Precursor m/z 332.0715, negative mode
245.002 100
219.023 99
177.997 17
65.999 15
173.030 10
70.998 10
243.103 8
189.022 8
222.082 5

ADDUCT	[M-H]-
CANDIDATE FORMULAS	C8H21ClN5O3PS (-1.0 ppm), C15H15N3O4S (+1.3 ppm), C18H11F4NO (+3.3 ppm), C18H14F3NS (-3.4 ppm), C14H20ClNO4S (-4.1 ppm); 75 CHNOPSFCl formulas within 10 ppm
FORMULA	C15H15N3O4S
SMILES	C1CN(C(=O)Cc2nc(-c3ccc([N+](=O)[O-])cc3)cs2)CCO1
NAME	1-(morpholin-4-yl)-2-[4-(4-nitrophenyl)-1,3-thiazol-2-yl]ethan-1-one
INSTRUMENT	Bruker timsTOF Pro 2
COLLISION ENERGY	40 eV
CCS	181.2
